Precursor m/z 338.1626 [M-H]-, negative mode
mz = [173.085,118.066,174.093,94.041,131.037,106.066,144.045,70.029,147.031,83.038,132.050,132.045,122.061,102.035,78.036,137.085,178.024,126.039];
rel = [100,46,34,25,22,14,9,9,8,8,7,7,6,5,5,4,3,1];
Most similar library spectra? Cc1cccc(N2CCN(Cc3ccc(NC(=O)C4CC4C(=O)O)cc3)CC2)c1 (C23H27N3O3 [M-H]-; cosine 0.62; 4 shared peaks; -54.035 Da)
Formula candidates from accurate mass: C18H21N5O2 (+1.0 ppm), C13H27FN3O4P (-7.2 ppm), C15H25N5O2S (-8.9 ppm); 33 CHNOPSFCl formulas within 10 ppm
Formula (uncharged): C18H21N5O2
Main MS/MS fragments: 174.093 C11H12NO-; 147.031 C6H3N4O-; 144.045 C9H6NO-; 131.037 C6H3N4-; 118.066 C8H8N-; 106.066 C7H8N-; 94.041 C4H4N3-; 70.029 C3H4NO-
Structure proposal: CN(C)c1ncncc1NC(=O)Cc1ccc(NC(=O)C2CC2)cc1
Which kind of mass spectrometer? Bruker timsTOF Pro 2
Collision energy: 60 eV
CCS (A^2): 189.8
